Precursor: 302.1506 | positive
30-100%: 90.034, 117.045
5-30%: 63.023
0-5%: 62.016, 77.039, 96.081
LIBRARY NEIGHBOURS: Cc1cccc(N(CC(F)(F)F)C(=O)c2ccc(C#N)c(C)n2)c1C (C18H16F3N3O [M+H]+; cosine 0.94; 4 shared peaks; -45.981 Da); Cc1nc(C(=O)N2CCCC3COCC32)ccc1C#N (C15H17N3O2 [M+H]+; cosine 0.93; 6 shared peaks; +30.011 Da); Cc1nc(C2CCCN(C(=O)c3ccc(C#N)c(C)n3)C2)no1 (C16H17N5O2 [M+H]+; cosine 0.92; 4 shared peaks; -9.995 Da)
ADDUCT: [M+H]+
NEUTRAL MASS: 301.1426
FORMULA: C16H19N3O3
FRAGMENTS: 117.045 C7H5N2+; 90.034 C6H4N+; 63.023 C5H3+
SMILES: Cc1nc(C(=O)N2CCCC(CCC(=O)O)C2)ccc1C#N
INSTRUMENT: Bruker timsTOF Pro 2
COLLISION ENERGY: 60 eV
CCS: 170.1
